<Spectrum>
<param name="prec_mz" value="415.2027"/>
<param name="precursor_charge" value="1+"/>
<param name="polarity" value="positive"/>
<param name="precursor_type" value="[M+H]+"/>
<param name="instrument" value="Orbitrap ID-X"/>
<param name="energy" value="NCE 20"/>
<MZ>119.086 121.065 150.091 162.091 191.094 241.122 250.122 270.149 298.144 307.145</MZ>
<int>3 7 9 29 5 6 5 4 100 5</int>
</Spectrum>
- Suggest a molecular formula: C26H26N2O3
- What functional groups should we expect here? amide, methoxy, benzene ring, indole
- SMILES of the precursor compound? c1ccc(OCC(=O)NCC(c2ccc(OC)cc2)c2c[nH]c3ccccc23)c(C)c1
